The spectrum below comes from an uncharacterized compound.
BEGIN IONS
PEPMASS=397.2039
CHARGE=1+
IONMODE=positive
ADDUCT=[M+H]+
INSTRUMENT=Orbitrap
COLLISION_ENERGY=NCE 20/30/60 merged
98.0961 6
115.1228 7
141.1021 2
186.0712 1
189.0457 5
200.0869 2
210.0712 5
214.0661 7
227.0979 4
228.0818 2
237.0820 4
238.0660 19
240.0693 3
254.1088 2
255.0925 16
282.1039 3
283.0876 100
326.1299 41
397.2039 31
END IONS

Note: [M+H]+ assumed; M = 397.2039 - 1.0073 = 396.1966 Da.
Considering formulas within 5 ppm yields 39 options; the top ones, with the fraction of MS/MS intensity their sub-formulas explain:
C13H27F2N8O2P +0.9 ppm, 92%
C16H33ClN4O3S +1.1 ppm, 100%
C22H25FN4O2 +1.2 ppm, 100%
C15H33N4O4PS +1.5 ppm, 99%
C12H23F3N10O2 +2.2 ppm, 95%
Fragment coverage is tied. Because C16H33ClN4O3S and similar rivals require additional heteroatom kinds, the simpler C22H25FN4O2 is chosen (+1.2 ppm; RDBE 12).
Fragments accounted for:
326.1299 C18H17FN3O2+, loss of pyrrolidine (C4H9N)
283.0876 C16H12FN2O2+, loss of C6H14N2
255.0925 C15H12FN2O+, loss of C7H14N2O
238.0660 C15H9FNO+, loss of C7H17N3O
210.0712 C14H9FN+, loss of C8H17N3O2
115.1228 C6H15N2+, loss of C16H11FN2O2
98.0961 C6H12N+, loss of C16H14FN3O2
Fragment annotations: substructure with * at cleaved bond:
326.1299 *CCNC(=O)c1c(C)[nH]c(C=C2C(=O)Nc3ccc(F)cc32)c1C
283.0876 *C(=O)c1c(C)[nH]c(C=C2C(=O)Nc3ccc(F)cc32)c1C
255.0925 *c1c(C)[nH]c(C=C2C(=O)Nc3ccc(F)cc32)c1C
115.1228 *NCCN1CCCC1
The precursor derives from Toceranib (C22H25FN4O2), SMILES C1CCN(CCNC(=O)c2c(C)[nH]c(C=C3C(=O)Nc4ccc(F)cc43)c2C)C1.
